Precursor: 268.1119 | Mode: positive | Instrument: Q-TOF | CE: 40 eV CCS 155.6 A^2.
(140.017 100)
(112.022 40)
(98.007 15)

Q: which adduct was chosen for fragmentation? [M+H]+. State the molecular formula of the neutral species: C12H17N3O2S. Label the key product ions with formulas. 140.017 C6H6NOS+, 112.022 C5H6NS+, 98.007 C4H4NS+. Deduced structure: NC(=O)C1CCCCN1C(=O)CCc1nccs1. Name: 1-[3-(1,3-thiazol-2-yl)propanoyl]piperidine-2-carboxamide.
